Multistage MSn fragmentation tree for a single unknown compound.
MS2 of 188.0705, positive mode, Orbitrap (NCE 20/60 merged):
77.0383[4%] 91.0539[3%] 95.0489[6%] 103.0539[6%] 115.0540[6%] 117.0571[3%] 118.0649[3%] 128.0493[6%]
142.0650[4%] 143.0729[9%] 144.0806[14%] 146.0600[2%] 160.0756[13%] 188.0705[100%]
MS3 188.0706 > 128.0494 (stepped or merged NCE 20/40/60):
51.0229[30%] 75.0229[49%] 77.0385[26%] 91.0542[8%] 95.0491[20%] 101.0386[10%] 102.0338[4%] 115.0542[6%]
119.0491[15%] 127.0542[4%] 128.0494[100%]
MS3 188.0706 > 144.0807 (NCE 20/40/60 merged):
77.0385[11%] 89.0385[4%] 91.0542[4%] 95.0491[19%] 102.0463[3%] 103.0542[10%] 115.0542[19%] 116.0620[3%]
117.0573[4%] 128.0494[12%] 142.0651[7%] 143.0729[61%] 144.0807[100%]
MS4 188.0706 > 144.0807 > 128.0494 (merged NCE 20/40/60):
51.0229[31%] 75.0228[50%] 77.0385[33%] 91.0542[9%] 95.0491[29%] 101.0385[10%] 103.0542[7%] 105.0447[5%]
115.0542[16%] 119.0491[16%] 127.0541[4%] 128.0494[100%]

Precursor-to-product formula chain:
C11H10NO2+ -(C2H4O2)-> C9H6N+
C11H10NO2+ -(CO2)-> C10H10N+ -(CH4)-> C9H6N+
1. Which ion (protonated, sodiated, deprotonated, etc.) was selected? [M+H]+
2. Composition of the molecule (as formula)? C11H9NO2
3. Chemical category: Organoheterocyclic compounds > Quinolines and derivatives
4. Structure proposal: Cc1cc(C(=O)O)c2ccccc2n1
